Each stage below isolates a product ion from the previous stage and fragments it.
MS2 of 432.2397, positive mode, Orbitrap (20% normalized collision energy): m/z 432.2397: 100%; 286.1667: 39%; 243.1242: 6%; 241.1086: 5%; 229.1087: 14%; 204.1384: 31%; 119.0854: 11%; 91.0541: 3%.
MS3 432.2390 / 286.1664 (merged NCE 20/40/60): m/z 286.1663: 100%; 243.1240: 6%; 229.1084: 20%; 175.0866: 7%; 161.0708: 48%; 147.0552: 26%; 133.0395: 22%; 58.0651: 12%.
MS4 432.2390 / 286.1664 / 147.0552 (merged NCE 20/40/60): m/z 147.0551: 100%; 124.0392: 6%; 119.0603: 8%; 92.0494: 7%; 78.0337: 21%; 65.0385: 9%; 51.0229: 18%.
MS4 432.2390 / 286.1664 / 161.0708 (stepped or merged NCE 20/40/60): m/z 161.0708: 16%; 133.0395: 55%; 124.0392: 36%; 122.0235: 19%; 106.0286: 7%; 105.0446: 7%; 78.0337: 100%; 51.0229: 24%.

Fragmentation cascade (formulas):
C25H30N5O2+, minus C10H10O gives C15H20N5O+
Q: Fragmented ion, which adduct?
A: [M+H]+
Q: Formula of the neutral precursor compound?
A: C25H29N5O2
Q: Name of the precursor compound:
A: 1-{4-[3-(3-CYCLOPROPYL-1,2,4-OXADIAZOL-5-YL)PYRIDIN-2-YL]-1,4-DIAZEPAN-1-YL}-2-PHENYLBUTAN-1-ONE
Q: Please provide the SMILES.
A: CCC(C(=O)N1CCCN(c2ncccc2-c2nc(C3CC3)no2)CC1)c1ccccc1
